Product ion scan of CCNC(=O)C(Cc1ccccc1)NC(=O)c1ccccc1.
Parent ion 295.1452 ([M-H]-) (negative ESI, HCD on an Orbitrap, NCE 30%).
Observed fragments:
above 30% of base peak:
120.0449 / 174.0917
5-30%:
41.9981
below 5%:
131.0497
